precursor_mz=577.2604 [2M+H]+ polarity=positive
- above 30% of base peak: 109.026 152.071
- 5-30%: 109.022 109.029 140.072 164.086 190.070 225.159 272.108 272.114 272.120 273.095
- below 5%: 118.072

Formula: C16H17FN2O2
Fragments: 272.108 C16H15FNO2+; 164.086 C10H11FN+; 152.071 C8H10NO2+; 109.026 C6H5O2+
Rdbe: 9
Smiles: c1(C2CN(C(=O)c3occc3C)CCN2)cccc(F)c1
Name: 3-(3-fluorophenyl)-1-(3-methylfuran-2-carbonyl)piperazine
Instrument: Bruker timsTOF Pro 2
Collision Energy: 60 eV
Ccs: 239.1
